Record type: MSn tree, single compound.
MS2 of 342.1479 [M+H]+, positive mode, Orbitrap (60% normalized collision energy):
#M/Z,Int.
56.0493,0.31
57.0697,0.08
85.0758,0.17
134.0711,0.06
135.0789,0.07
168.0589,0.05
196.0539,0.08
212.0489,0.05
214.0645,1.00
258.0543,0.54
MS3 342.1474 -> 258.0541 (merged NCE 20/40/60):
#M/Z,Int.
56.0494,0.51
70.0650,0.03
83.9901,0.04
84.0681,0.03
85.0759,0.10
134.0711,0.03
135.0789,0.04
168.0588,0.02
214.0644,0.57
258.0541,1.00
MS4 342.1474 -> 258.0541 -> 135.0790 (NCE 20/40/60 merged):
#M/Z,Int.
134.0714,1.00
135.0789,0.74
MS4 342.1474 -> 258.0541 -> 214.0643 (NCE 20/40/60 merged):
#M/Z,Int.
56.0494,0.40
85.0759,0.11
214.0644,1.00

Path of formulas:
C15H24N3O4S+ -(C6H12)-> C9H12N3O4S+ -(CO2)-> C8H12N3O2S+
{"formula": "C15H23N3O4S", "smiles": "C(=O)(OCC)c1csc(N2CCN(C(=O)OC(C)(C)C)CC2)n1"}
